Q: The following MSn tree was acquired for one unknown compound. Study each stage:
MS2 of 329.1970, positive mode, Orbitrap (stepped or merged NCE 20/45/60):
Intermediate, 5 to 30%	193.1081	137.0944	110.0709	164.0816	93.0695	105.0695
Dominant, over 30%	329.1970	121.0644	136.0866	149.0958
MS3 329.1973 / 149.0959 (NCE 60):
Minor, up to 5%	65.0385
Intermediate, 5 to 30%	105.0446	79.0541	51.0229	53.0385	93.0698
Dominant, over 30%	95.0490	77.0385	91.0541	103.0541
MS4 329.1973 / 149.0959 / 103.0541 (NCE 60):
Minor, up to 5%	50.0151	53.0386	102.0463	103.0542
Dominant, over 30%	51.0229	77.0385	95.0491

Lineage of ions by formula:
C18H25N4O2+, minus C8H12N4O gives C10H13O+, minus C2H6O gives C8H7+
Q: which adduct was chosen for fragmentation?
[M+H]+
Molecular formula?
C18H24N4O2
Suggested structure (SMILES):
CCOc1ccccc1CCNC(=O)C1CCc2nc(C)nn2C1
